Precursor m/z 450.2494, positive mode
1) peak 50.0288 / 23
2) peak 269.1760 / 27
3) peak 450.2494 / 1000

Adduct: [M+H]+. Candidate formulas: C17H35N7O5S (+0.2 ppm), C25H31N5O3 (-1.3 ppm), C15H37FN5O7P (+1.5 ppm), C21H40Cl2F3NO (-4.0 ppm); 48 CHNOPSFCl formulas within 5 ppm. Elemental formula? C25H31N5O3. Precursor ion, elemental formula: C25H32N5O3+. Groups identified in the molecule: amide; methoxy; benzene ring; pyridine; piperidine. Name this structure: 1-{2,3-DIETHYLPYRIDO[2,3-B]PYRAZIN-7-YL}-N-(2,4-DIMETHOXYPHENYL)PIPERIDINE-3-CARBOXAMIDE. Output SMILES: CCc1nc2cc(N3CCCC(C(=O)Nc4ccc(OC)cc4OC)C3)cnc2nc1CC. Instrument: Orbitrap ID-X. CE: NCE 20.
